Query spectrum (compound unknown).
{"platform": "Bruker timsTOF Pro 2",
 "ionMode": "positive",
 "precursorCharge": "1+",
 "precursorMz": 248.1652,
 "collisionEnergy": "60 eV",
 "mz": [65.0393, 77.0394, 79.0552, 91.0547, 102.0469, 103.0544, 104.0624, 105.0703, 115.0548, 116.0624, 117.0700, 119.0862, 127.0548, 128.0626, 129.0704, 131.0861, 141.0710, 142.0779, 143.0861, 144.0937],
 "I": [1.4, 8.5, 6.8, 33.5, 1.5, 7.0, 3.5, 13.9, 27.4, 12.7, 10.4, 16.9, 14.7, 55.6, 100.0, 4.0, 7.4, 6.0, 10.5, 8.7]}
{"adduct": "[M+H]+", "precursor_ion": "C15H22NO2+", "fragments": "129.0704 C10H9+; 128.0626 C10H8+; 91.0547 C7H7+", "diagnostic_ions": "91.0547 = benzyl/tropylium, 77.0394 = phenyl", "formula": "C15H21NO2", "groups": "carboxylic acid, tertiary amine, benzene ring, pyrrolidine", "smiles": "Cc1cccc(C2CCCN2CCC(=O)O)c1C"}
